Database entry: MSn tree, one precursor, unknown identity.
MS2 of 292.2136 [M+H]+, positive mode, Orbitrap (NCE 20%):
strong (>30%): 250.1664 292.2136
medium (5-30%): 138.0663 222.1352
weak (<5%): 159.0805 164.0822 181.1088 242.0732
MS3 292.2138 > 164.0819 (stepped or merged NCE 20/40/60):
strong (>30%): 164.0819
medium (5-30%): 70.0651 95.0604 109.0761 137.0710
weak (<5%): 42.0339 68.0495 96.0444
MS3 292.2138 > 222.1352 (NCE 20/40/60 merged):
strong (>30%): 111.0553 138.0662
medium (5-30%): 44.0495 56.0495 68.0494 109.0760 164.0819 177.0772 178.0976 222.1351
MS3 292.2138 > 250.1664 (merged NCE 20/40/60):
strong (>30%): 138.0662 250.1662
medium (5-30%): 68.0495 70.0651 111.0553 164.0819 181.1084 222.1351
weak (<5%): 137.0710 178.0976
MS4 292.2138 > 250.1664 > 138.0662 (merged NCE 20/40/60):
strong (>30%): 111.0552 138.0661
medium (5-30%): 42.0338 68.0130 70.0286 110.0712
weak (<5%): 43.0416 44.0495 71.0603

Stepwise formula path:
C15H26N5O+ -(C7H16N2)-> C8H10N3O+
C15H26N5O+ -(C5H10)-> C10H16N5O+
C15H26N5O+ -(C3H6)-> C12H20N5O+ -(C6H12N2)-> C6H8N3O+
{"formula": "C15H25N5O", "smiles": "CC(C)Oc1cc(N2CCN(C3CCNC3)CC2)ncn1"}
